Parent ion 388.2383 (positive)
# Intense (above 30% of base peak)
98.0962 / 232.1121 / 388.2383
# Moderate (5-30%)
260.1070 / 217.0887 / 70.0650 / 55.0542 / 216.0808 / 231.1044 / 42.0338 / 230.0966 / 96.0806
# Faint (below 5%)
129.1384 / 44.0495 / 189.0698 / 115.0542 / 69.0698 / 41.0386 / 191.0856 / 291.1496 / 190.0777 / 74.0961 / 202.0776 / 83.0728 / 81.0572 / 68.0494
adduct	[M+H]+
candidate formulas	C25H29N3O (-0.1 ppm), C22H30FN3O2 (-3.1 ppm), C13H32F2N7O2P (-3.3 ppm); 23 CHNOPSFCl formulas within 5 ppm
formula	C25H29N3O
smiles	c1cccc(-c2c(CC(=O)N(C)C3CCN(C)CC3)c(C)nc3ccccc23)c1
instrument	Orbitrap ID-X, MSn scans merged into one pseudo-MS2
collision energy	NCE 20/40/45/60 merged
